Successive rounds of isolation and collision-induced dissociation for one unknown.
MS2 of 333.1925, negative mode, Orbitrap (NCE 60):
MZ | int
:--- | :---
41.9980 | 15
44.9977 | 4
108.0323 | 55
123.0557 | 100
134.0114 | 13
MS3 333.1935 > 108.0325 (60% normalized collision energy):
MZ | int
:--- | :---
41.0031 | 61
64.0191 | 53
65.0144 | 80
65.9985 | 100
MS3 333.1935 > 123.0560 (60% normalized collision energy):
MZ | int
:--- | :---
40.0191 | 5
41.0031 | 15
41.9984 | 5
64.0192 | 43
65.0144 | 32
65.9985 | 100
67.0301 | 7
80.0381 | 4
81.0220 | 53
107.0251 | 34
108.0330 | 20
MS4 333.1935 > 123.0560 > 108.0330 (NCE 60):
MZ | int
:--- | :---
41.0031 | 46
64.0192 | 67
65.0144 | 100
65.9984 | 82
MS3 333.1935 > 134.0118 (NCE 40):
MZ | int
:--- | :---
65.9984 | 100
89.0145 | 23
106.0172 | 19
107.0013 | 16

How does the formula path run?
C17H25N4O3- -(C12H21N2O2)-> C5H4N2O-
C17H25N4O3- -(C11H18N2O2)-> C6H7N2O- -(CH3)-> C5H4N2O-
C17H25N4O3- -(C11H23N2O)-> C6H2N2O2-
Adduct	[M-H]-
Formula	C17H26N4O3
Smiles	COc1cc(NC(=O)N2CCN(C3CCOCC3)CC2C)ccn1
